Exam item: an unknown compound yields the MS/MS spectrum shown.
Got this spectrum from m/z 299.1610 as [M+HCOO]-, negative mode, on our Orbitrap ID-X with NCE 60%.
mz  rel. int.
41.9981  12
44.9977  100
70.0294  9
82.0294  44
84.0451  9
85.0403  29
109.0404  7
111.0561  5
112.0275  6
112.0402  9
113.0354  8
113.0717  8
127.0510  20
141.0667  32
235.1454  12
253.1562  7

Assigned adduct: [M+HCOO]-. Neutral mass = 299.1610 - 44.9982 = 254.1628 Da.
For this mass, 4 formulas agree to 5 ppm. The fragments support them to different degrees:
C11H24F2N2S -0.1 ppm, 53%
C13H22N2O3 -1.0 ppm, 94%
C7H23N6O2P +3.1 ppm, 53%
Fragment-based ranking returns C13H22N2O3; error = -1.0 ppm, RDBE = 4.
Annotated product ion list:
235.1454 C13H19N2O2-, loss of CH4O3
141.0667 C6H9N2O2-, loss of C8H14O3
127.0510 C5H7N2O2-, loss of C9H16O3
85.0403 C3H5N2O-, loss of C11H18O4
84.0451 C4H6NO-, loss of C10H17NO4
82.0294 C4H4NO-, loss of C10H19NO4
41.9981 CNO-, loss of C13H23NO4; cyanate
Assign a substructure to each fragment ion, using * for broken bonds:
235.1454 *C1(CNC(=O)C2CCC(=O)N2)CCCC(C)C1
141.0667 *CNC(=O)C1CCC(=O)N1
127.0510 *NC(=O)C1CCC(=O)N1
84.0451 *C1CCC(=O)N1
The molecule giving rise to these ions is CC1CCCC(O)(CNC(=O)C2CCC(=O)N2)C1 (C13H22N2O3).
A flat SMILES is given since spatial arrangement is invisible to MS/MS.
